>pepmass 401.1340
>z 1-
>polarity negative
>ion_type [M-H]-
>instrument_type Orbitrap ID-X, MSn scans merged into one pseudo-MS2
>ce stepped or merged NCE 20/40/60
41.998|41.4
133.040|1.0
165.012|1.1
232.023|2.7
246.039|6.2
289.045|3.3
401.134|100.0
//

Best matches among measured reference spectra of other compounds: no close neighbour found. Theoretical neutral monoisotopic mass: 402.1413. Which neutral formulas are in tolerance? C21H23FN2O3S (-0.2 ppm), C20H25ClF2O4 (+0.8 ppm), C22H16F2N6 (+2.1 ppm), C26H20F2O2 (-4.6 ppm), C17H22F3N4O2P (-4.9 ppm); 78 CHNOPSFCl formulas within 5 ppm. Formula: C21H23FN2O3S. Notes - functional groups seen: amide, benzene ring, thiophene, aryl fluoride. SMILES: Cc1cc(NC(=O)c2cccc(F)c2)sc1C(=O)N1CC(C2CCOCC2)C1. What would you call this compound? 3-fluoro-N-{4-methyl-5-[3-(oxan-4-yl)azetidine-1-carbonyl]thiophen-2-yl}benzamide.
